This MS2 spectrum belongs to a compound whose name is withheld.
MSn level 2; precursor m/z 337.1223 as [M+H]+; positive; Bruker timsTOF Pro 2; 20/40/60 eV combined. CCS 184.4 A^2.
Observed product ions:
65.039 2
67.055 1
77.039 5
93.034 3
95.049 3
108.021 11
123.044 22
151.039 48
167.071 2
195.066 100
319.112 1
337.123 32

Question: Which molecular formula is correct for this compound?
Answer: C16H20N2O4S
Question: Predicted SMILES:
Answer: COc1ccc(C(=O)Nc2nc(CC)c(C)s2)cc1OCCO
Question: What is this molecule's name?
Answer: N-(4-ethyl-5-methyl-1,3-thiazol-2-yl)-3-(2-hydroxyethoxy)-4-methoxybenzamide
